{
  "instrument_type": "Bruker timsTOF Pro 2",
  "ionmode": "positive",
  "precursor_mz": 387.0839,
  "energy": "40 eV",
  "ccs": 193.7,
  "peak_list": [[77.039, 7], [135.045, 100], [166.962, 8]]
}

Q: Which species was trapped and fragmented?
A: [M+H]+
Q: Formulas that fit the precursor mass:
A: C11H17ClF6N4S (-0.1 ppm), C12H16ClN8O3P (-1.4 ppm), C19H18N2O3S2 (+1.9 ppm), C18H14N2O8 (+4.2 ppm); 198 CHNOPSFCl formulas within 10 ppm
Q: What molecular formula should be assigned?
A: C19H18N2O3S2
Q: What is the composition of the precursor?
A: C19H19N2O3S2+
Q: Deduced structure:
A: c1cccc(OC)c1C(=O)N1CCN(C(=O)c2cc3sccc3s2)CC1
